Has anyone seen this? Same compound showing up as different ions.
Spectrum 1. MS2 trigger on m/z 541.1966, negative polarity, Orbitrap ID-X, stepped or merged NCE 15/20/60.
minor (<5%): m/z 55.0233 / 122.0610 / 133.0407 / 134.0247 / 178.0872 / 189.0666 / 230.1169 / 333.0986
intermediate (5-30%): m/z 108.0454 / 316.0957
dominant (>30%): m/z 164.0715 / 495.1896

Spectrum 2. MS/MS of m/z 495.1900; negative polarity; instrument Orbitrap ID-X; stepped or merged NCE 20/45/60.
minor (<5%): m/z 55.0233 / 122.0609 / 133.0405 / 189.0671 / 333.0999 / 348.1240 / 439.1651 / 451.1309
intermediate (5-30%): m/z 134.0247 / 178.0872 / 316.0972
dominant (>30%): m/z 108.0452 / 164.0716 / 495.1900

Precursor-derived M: 496.1984 from 541.1966 as [M+HCOO]-, 496.1973 from 495.1900 as [M-H]-.
1. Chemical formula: C25H29ClN6O3
2. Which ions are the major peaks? from the [M+HCOO]- precursor, 495.1896 C25H28ClN6O3-, 164.0715 C9H10NO2-, 134.0247 C7H4NO2-, 133.0407 C7H5N2O-, 108.0454 C6H6NO-
3. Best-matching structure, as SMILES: CCC(=O)Nc1cccc(Oc2nc(Nc3ccc(N4CCN(C)CC4)cc3OC)ncc2Cl)c1
